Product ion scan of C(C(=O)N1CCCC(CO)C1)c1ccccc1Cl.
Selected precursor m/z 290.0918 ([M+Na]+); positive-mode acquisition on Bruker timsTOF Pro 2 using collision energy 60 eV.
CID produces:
Big peaks (30-100%): [142.0663 [C10H8N+] / 115.0542 / 116.0494 [C8H6N+] / 110.0226]
Mid-size peaks (5-30%): [91.0553 [C7H7+] / 103.0552 [C8H7+] / 146.0614 [C9H8NO+] / 77.0385 [C6H5+] / 132.0473 [C8H6NO+] / 154.0617 / 132.0821 [C9H10N+] / 132.0790 [C7H11NNa+] / 128.0601 / 89.0389 [C7H5+] / 160.0757 [C10H10NO+] / 104.0488 [C7H6N+] / 145.0498 [C7H8NNaO+] / 133.0485 / 68.0132 [C3H2NO+] / 96.0417 [C3H7NNaO+]]
